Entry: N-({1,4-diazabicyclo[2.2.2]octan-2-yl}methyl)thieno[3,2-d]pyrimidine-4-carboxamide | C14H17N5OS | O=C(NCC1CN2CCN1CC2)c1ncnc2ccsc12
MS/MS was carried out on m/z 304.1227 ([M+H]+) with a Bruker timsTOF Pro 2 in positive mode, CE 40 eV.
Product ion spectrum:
minor (≤ 5 %): [82.0664 [C5H8N+], 83.0611 [C4H7N2+], 100.1010 [C5H12N2+], 162.9958, 190.0425, 206.0418 [C9H8N3OS+]]
moderate (5–30 %): [70.0658 [C4H8N+], 96.0813 [C6H10N+], 110.0840 [C6H10N2+], 168.1144 [C8H14N3O+], 192.0223, 218.0385, 304.1261 [C14H18N5OS+]]
major (> 30 %): [99.0923 [C5H11N2+], 125.1080 [C7H13N2+], 135.0018 [C6H3N2S+]]
Collision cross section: 175.8
